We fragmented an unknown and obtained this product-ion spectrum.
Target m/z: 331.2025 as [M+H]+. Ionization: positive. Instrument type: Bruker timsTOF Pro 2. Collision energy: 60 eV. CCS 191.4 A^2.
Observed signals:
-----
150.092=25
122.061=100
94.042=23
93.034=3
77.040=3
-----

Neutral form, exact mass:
330.1943
Report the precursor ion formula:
C19H27N2O3+
Identify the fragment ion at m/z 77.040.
C6H5+
Elemental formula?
C19H26N2O3
Q: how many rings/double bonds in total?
8
Canonical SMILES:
c1cc(N2CC(C(=O)NC3CCCCC3)CC2=O)ccc1OCC
Name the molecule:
N-cyclohexyl-1-(4-ethoxyphenyl)-5-oxopyrrolidine-3-carboxamide
